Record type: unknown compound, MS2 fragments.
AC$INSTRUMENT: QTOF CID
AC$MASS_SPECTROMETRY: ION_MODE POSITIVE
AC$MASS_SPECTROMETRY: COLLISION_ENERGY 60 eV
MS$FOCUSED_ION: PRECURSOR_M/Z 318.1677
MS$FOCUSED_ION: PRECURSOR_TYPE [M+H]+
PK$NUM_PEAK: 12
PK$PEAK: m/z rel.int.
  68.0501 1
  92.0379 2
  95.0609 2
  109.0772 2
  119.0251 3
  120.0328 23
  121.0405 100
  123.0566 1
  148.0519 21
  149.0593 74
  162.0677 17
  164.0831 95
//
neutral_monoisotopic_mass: 317.1600. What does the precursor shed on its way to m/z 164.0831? C6H10N4O. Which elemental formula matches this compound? C14H19N7O2. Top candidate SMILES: CN(C)c1ccc(NC(=O)N2CC(O)C(n3ccnn3)C2)cn1.
